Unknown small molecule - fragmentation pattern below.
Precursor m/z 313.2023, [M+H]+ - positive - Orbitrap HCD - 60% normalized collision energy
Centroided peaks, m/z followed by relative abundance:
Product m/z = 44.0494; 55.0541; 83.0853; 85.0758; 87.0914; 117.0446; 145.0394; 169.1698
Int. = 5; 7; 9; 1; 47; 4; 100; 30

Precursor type [M+H]+; M(neutral) = 313.2023 - 1.0073 = 312.1950 Da.
Mass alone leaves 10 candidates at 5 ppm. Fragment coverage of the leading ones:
C18H24N4O 0.0 ppm, 100%
C10H26ClFN8 -0.9 ppm, 98%
C13H24F4N4 +4.2 ppm, 49%
C11H21FN10 +5.0 ppm, 50%
Top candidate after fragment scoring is C18H24N4O at 0.0 ppm with RDBE 9.
Identify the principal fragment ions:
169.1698 C10H21N2+, loss of C8H4N2O
145.0394 C8H5N2O+, loss of C10H20N2
117.0446 C7H5N2+, loss of C11H20N2O
87.0914 C4H11N2+, loss of C14H14N2O
83.0853 C6H11+, loss of C12H14N4O
55.0541 C4H7+, loss of C14H18N4O
44.0494 C2H6N+, loss of C16H19N3O
Likely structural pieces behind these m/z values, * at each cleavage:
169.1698 *N1CCN(C2CCCCC2)CC1
145.0394 *C(=O)c1c[nH]c2ncccc12
117.0446 *c1c[nH]c2ncccc12
87.0914 *N1CCN(*)CC1
Which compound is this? 1-CYCLOHEXYL-4-{1H-PYRROLO[2,3-B]PYRIDINE-3-CARBONYL}PIPERAZINE, C18H24N4O, SMILES O=C(c1c[nH]c2ncccc12)N1CCN(C2CCCCC2)CC1.
